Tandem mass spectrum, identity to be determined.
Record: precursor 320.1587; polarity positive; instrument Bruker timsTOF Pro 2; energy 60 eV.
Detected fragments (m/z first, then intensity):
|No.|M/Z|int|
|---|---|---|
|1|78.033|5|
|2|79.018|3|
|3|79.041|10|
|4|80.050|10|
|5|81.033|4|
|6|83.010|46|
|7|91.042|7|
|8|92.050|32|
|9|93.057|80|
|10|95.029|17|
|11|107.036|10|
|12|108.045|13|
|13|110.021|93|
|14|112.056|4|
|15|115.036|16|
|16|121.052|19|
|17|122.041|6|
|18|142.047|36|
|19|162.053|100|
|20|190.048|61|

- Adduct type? [M+H]+
- So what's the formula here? C14H20F3N3O2
- Write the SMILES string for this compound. CC(C)NC(=O)CN(C)Cc1ccc(OCC(F)(F)F)nc1
- What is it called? 2-[methyl({[6-(2,2,2-trifluoroethoxy)pyridin-3-yl]methyl})amino]-N-(propan-2-yl)acetamide
